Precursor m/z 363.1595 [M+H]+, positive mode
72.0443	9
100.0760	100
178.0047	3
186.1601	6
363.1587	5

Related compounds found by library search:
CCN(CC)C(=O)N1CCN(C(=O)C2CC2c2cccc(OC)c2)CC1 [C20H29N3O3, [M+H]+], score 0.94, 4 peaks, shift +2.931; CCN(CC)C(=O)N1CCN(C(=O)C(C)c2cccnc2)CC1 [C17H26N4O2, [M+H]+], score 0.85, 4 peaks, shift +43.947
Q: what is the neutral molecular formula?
C18H23ClN4O2
Predicted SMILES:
CCN(CC)C(=O)N1CCN(C(=O)c2cc3cc(Cl)ccc3[nH]2)CC1
Which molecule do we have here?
4-(5-chloro-1H-indole-2-carbonyl)-N,N-diethylpiperazine-1-carboxamide
Which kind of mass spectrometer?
Bruker timsTOF Pro 2
Collision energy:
20 eV
Collision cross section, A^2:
185.8
